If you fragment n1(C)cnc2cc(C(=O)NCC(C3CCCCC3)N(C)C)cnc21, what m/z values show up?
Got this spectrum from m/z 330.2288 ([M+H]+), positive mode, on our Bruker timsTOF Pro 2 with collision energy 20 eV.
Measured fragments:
major (> 30 %)	330.229 [C18H28N5O+] 285.172 [C16H21N4O+] 160.051 [C8H6N3O+]
moderate (5–30 %)	177.078 [C8H9N4O+]
minor (≤ 5 %)	189.078 [C9H9N4O+]
Collision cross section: 188.4
